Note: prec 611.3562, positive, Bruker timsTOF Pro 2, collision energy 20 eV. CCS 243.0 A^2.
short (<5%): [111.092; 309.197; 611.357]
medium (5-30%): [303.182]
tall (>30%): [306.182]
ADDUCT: [2M+H]+
FORMULA: C16H23N3O3
PRECURSOR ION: C32H47N6O6+
FRAGMENTS: 306.182 C16H24N3O3+
GROUPS: amide; alcohol; urea; benzene ring; pyrrolidine
SMILES: CN(C)C(=O)Nc1cccc(C(=O)N2CC(O)C(C)(C)C2)c1
NAME: 1-[3-(4-hydroxy-3,3-dimethylpyrrolidine-1-carbonyl)phenyl]-3,3-dimethylurea
